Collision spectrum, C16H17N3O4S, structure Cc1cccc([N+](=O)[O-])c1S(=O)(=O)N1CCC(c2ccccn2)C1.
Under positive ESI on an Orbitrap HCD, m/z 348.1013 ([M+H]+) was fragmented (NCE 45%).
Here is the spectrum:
m/z (Th) | INTENSITY [%] | ion
:-: | :-: | :-:
53.0384 | 3 | C4H5+
80.0492 | 5 | C5H6N+
93.0570 | 2 | C6H7N+
106.0648 | 100 | C7H8N+
118.0649 | 36 | C8H8N+
119.0726 | 3 | C8H9N+
120.0805 | 8 | C8H10N+
132.0806 | 2 | C9H10N+
147.0915 | 58 | C9H11N2+
200.0013 | 13 | C7H6NO4S+
